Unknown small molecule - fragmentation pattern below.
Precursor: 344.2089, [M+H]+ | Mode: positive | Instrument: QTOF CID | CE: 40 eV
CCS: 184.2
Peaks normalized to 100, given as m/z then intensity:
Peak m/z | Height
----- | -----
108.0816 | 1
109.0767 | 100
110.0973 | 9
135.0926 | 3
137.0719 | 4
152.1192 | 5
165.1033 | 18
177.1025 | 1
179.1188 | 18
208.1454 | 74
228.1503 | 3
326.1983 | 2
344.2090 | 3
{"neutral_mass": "343.2008", "formula": "C18H25N5O2", "smiles": "CCc1nnc(C23CCCC2CN(C(=O)Cc2c(C)n[nH]c2C)C3)o1"}
